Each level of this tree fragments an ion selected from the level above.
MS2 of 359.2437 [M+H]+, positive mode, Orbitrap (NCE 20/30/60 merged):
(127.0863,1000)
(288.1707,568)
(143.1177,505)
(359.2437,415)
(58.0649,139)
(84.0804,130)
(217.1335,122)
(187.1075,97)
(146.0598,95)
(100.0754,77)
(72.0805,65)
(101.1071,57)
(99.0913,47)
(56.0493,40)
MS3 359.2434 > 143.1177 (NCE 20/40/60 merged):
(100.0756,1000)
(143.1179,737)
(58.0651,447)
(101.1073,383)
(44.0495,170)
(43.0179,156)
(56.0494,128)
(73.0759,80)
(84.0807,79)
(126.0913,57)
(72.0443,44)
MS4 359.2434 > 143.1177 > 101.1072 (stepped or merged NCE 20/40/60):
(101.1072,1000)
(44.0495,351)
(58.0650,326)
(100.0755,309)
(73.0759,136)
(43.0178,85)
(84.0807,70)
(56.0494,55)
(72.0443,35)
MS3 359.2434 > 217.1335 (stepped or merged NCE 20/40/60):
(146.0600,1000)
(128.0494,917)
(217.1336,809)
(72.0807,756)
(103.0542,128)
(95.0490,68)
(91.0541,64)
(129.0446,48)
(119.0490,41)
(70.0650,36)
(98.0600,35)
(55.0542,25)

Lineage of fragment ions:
C20H31N4O2+ -(C13H16N2O)-> C7H15N2O+ -(C2H2O)-> C5H13N2+
C20H31N4O2+ -(C7H14N2O)-> C13H17N2O+
Question: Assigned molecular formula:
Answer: C20H30N4O2
Question: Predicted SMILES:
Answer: c1cccc(C(CNC(=O)N2CCCN(C(C)=O)CC2)N2CCCC2)c1
